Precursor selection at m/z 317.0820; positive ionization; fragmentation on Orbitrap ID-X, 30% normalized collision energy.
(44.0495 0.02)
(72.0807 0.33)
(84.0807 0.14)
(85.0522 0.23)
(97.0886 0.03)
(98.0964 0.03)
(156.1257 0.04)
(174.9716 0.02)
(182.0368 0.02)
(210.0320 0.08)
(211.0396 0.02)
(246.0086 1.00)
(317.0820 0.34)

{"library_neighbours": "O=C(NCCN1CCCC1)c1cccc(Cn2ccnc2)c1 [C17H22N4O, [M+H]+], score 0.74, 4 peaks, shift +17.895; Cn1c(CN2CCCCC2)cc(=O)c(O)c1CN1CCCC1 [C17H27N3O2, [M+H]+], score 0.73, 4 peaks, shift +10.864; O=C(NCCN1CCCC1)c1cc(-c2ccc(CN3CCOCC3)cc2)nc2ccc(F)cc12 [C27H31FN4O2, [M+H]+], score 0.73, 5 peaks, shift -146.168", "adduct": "[M+H]+", "formula": "C14H18Cl2N2O2", "fragments": "246.0086 C10H10Cl2NO2+; 210.0320 C10H9ClNO2+; 85.0522 C4H7NO+; 84.0807 C5H10N+; 72.0807 C4H10N+", "smiles": "O=C(COc1ccc(Cl)cc1Cl)NCCN1CCCC1"}
